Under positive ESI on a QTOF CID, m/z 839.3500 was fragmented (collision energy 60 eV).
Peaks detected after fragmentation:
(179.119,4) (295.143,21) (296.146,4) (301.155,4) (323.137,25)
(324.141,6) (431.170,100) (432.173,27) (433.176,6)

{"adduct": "[2M+Na]+", "formula": "C22H24N4O4", "precursor_ion": "C44H48N8NaO8+", "fragments": "295.143 C16H20N2NaO2+, 179.119 C10H15N2O+", "smiles": "O=C(NCC1CCCN(C(=O)CCc2nc(-c3ccoc3)no2)C1)c1ccccc1"}
